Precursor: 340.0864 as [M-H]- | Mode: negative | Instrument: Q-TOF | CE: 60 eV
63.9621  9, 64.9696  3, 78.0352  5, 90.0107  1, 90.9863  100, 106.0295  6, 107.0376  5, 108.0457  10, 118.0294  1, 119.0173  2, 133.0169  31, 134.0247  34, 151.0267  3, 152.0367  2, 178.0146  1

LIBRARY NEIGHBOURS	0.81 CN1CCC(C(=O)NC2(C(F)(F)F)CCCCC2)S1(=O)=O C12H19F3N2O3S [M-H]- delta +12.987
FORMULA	C15H19NO6S
PRECURSOR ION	C15H18NO6S-
FRAGMENTS	134.0247 C7H4NO2-, 133.0169 C7H3NO2-, 108.0457 C6H6NO-, 107.0376 C6H5NO-, 106.0295 C6H4NO-, 90.9863 C2H3O2S-, 78.0352 C5H4N-, 63.9621 O2S-
SMILES	CC(C)Oc1ccc(C(=O)O)cc1NC(=O)C1CCCS1(=O)=O
NAME	3-(1,1-dioxo-1lambda6-thiolane-2-amido)-4-(propan-2-yloxy)benzoic acid
